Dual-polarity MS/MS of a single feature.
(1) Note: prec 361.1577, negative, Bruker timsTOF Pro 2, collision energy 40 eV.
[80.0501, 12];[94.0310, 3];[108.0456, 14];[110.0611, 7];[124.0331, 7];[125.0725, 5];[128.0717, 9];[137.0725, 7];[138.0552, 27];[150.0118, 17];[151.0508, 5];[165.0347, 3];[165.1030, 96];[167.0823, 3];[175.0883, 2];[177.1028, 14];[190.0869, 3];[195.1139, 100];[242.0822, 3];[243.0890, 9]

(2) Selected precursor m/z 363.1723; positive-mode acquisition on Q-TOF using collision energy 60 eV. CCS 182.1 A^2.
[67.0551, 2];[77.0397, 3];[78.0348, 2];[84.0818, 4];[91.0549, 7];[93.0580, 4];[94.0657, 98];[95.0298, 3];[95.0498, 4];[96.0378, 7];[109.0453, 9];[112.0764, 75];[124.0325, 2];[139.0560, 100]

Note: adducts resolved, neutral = 362.1650 from 361.1577 as [M-H]-; 362.1650 from 363.1723 as [M+H]+.
Question: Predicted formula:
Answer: C19H23FN2O4
Question: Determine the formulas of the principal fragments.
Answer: from the [M-H]- precursor, 195.1139 C10H15N2O2-, 177.1028 C10H13N2O-, 165.1030 C9H13N2O-, 150.0118 C8H3FO2-, 138.0552 C7H8NO2-
Question: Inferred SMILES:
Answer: COc1ccc(CC(=O)N2C(C(=O)NC3CC3)CC3OCCC32)c(F)c1
